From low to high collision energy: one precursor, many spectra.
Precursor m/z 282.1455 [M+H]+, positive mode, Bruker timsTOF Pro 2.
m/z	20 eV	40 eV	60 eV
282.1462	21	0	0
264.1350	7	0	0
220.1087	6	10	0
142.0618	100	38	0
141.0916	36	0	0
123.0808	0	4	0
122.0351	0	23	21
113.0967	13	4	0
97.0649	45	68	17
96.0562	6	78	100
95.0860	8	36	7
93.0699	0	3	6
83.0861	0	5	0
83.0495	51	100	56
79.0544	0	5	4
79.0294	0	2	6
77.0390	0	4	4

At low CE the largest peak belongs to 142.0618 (C5H8N3O2+); by high CE, 96.0562 (C4H6N3+) is largest.
Q: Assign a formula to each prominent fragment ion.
142.0618 C5H8N3O2+; 141.0916 C8H13O2+; 122.0351 C5H4N3O+; 113.0967 C7H13O+; 97.0649 C6H9O+; 96.0562 C4H6N3+; 95.0860 C7H11+; 83.0495 C5H7O+
Which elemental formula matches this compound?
C13H19N3O4
Molecular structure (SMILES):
CC(C(=O)Nc1ccn(CC(=O)O)n1)C1CCOCC1
Compound:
2-{3-[2-(oxan-4-yl)propanamido]-1H-pyrazol-1-yl}acetic acid
